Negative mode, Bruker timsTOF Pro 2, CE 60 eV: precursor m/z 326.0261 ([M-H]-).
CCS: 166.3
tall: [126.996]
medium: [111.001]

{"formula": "C14H14ClNO4S", "fragments": "126.996 C6H4ClO-, 111.001 C6H4Cl-", "groups": "phenol, aniline nitrogen, sulfonamide, benzene ring, aryl chloride", "smiles": "CCOc1ccc(Cl)cc1S(=O)(=O)Nc1ccccc1O"}
